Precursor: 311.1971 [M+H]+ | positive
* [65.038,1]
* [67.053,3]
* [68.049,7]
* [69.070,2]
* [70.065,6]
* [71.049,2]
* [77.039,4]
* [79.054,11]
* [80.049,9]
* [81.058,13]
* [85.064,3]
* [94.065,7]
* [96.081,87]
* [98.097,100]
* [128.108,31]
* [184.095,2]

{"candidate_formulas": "C16H26N2O4 (+1.8 ppm), C14H28F2N2OS (+2.5 ppm), C15H31ClO4 (-4.1 ppm), C16H26F4O (-6.9 ppm), C14H25F3N2O2 (+9.7 ppm); 22 CHNOPSFCl formulas within 10 ppm", "formula": "C16H26N2O4", "smiles": "COC1CCCCN(CC(=O)N2CC3(CCCOC3)C2)C1=O", "instrument": "Bruker timsTOF Pro 2", "collision_energy": "60 eV", "ccs": "175.2"}
